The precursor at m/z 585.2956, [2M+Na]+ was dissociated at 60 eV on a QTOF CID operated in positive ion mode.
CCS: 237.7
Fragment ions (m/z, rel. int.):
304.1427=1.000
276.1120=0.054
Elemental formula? C17H19N3O. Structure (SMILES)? O=C(c1ccn(-c2ccccc2)n1)N1CCCC12CCC2.
